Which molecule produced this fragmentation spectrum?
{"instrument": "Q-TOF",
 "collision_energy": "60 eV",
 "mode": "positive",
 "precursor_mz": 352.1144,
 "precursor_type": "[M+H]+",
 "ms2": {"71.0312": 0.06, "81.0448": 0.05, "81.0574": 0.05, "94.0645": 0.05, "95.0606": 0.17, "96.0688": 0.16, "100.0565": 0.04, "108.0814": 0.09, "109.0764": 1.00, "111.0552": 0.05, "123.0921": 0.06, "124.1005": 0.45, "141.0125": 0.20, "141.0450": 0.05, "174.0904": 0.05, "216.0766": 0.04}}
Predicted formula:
C13H19F2N3O4S
Can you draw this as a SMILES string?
CCn1nc(C)c(S(=O)(=O)N2CCC(C(=O)O)C(F)(F)C2)c1C
